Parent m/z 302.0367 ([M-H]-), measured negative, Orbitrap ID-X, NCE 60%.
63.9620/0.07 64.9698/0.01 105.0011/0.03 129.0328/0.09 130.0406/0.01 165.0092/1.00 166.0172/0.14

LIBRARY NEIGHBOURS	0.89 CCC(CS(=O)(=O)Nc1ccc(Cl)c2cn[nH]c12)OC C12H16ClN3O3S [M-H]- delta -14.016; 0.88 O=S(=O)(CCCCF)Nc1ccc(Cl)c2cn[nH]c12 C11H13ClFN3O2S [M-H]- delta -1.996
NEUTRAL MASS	303.0444
FORMULA	C11H14ClN3O3S
FRAGMENTS	166.0172 C7H5ClN3-, 105.0011 C3H5O2S-, 63.9620 O2S-
SMILES	COC(C)CS(=O)(=O)Nc1cc(Cl)cc2cn[nH]c12
